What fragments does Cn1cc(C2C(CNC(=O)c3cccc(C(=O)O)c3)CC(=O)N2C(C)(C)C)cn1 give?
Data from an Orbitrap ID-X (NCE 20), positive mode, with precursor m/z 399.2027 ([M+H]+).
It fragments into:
strong [above 30% of base peak]:
178.0977 [C9H12N3O+] / 234.1604 [C13H20N3O+]
medium [5-30%]:
84.0807 [C5H10N+] / 166.0976 [C8H12N3O+] / 222.1605 [C12H20N3O+]
weak [below 5%]:
96.0442 [C5H6NO+] / 149.0235 [C8H5O3+] / 161.0711 [C9H9N2O+]
